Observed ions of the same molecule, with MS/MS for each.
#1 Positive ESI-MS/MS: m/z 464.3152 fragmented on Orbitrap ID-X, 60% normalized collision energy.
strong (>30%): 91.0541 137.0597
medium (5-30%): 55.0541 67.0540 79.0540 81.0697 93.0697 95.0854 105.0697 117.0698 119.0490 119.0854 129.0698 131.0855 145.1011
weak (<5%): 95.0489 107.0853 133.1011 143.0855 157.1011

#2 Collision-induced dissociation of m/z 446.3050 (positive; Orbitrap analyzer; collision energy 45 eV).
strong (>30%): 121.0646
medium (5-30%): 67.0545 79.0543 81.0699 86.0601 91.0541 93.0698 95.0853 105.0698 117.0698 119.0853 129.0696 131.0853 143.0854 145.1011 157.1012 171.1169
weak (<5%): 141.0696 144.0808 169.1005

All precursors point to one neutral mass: 463.3079 from 464.3152 as [M+H]+; 463.3083 from 446.3050 as [M+H-H2O]+.
Formula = C30H41NO3
Fragments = from the [M+H]+ precursor, 137.0597 C8H9O2+; 119.0490 C8H7O+; 91.0541 C7H7+; 79.0540 C6H7+; 67.0540 C5H7+
Name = dopamine-C22:6
Smiles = C(Cc1ccc(O)c(O)c1)NC(=O)CCC=CCC=CCC=CCC=CCC=CCC=CCC
